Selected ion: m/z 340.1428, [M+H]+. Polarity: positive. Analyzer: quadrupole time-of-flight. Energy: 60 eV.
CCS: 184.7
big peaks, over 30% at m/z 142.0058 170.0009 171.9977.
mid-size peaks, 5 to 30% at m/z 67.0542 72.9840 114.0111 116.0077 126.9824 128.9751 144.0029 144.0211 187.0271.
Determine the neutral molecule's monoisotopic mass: 339.1350
Report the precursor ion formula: C16H23ClN3O3+
Note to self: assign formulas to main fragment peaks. 187.0271 C7H8ClN2O2+, 170.0009 C7H5ClNO2+, 144.0211 C6H7ClNO+, 142.0058 C6H5ClNO+, 126.9824 C5H2ClNO+, 114.0111 C5H5ClN+, 67.0542 C5H7+
Annotation, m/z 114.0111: C5H5ClN+
m/z 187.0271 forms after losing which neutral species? C9H15NO
What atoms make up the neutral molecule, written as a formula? C16H22ClN3O3
Calc. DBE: 7
What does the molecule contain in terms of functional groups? amide; alcohol; methoxy; tertiary amine; pyridine; pyrrolidine; aryl chloride
Enter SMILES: COc1ncc(C(=O)NC2CCCC2N2CCC(O)C2)cc1Cl
